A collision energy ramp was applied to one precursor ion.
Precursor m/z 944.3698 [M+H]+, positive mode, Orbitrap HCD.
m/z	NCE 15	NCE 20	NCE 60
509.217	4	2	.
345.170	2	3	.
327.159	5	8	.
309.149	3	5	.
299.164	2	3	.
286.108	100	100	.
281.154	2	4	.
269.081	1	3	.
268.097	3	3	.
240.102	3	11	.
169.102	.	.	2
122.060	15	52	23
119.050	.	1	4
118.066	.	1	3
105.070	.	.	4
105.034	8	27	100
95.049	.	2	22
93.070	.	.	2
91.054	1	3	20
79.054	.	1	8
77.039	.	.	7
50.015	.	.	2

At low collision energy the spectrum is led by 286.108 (C16H16NO4+); at high energy, 105.034 (C7H5O+) takes over.
Q: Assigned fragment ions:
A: 286.108 C16H16NO4+; 240.102 C15H14NO2+; 122.060 C7H8NO+; 105.034 C7H5O+; 95.049 C6H7O+; 91.054 C7H7+
Q: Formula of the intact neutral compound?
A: C50H57NO17
Q: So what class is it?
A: Prenol lipids
Q: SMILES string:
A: O(C(=O)C(O)C(NC(=O)c1ccccc1)c1ccccc1)C1CC2(O)C(OC(=O)c3ccccc3)C3C4(OC(C)=O)COC4CC(OC4OCC(O)C(O)C4O)C3(C)C(=O)C(O)C(=C1C)C2(C)C
Q: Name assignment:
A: 10-Deacetyl-7-xylosyl Paclitaxel
Q: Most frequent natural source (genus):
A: Taxus
